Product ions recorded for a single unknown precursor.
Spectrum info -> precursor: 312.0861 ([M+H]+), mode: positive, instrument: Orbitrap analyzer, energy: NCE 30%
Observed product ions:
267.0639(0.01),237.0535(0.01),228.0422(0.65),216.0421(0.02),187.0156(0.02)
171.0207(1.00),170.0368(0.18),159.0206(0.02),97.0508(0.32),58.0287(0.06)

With [M+H]+ as the ion type, we get M = 312.0861 - 1.0073 = 311.0788.
Candidates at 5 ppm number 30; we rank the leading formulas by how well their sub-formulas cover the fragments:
C12H14ClN5O3 +1.0 ppm, 100%
C11H14N5O4P +1.6 ppm, 100%
C10H10FN7O4 +3.2 ppm, 100%
C7H15Cl2N9O +3.7 ppm, 100%
Candidates C12H14ClN5O3 and C11H14N5O4P share identical fragment coverage; final call C12H14ClN5O3 (+1.0 ppm, RDBE 8).
Taking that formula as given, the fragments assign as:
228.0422 C10H11ClNO3+, loss of C2H4N4
171.0207 C8H8ClO2+, loss of C4H7N5O
170.0368 C8H9ClNO+, loss of C4H6N4O2
97.0508 C3H5N4+, loss of C9H10ClNO3
58.0287 C2H4NO+, loss of C10H11ClN4O2
Cleavage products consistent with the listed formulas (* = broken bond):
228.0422 *Cc1cc(Cl)c(OCC(N)=O)c(OC)c1
170.0368 *NCc1cc(Cl)c(*)c(OC)c1
97.0508 *CNc1ncn[nH]1
58.0287 *CC(N)=O
Spectrum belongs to 2-{2-chloro-6-methoxy-4-[(1H-1,2,4-triazol-3-ylamino)methyl]phenoxy}acetamide (C12H14ClN5O3); structure given as COc1cc(CNc2ncn[nH]2)cc(Cl)c1OCC(N)=O.
